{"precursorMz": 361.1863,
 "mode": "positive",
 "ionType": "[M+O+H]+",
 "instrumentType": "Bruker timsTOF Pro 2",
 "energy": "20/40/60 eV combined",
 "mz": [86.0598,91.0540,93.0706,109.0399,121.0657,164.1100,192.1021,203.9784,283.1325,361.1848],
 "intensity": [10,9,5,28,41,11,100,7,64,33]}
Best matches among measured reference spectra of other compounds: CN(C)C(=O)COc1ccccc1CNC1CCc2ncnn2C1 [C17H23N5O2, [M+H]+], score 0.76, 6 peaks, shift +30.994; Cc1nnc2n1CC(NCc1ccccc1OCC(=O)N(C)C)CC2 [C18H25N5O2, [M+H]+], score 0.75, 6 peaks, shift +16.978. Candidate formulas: C18H24N4O3 (-2.1 ppm), C11H24N10OS (-4.1 ppm), C12H29ClN4O5 (+4.2 ppm), C16H23F3N4O (+5.0 ppm), C9H29N8O2PS (-8.9 ppm); 45 CHNOPSFCl formulas within 10 ppm. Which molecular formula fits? C18H24N4O3. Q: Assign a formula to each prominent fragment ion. 192.1021 C11H14NO2+, 121.0657 C8H9O+, 109.0399 C5H5N2O+, 93.0706 C7H9+, 91.0540 C7H7+, 86.0598 C4H8NO+. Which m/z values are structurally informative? 91.0540 = benzyl/tropylium. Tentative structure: C(=O)(COc1ccccc1CN1CCC(c2nc(C)no2)C1)N(C)C.
